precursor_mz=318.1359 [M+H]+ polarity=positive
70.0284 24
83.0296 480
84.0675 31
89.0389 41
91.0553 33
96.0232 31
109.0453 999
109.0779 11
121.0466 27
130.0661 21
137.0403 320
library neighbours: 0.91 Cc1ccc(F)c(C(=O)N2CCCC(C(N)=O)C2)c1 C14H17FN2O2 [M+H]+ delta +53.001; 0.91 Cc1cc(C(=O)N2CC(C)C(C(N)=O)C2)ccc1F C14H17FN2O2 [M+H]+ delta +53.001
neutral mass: 317.1288
formula: C15H16FN5O2
smiles: Cc1ccc(C(=O)N2CCN(C(=O)c3c[nH]nn3)CC2)cc1F
name: 1-(3-fluoro-4-methylbenzoyl)-4-(1H-1,2,3-triazole-4-carbonyl)piperazine
instrument: Bruker timsTOF Pro 2
collision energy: 60 eV
ccs: 177.0
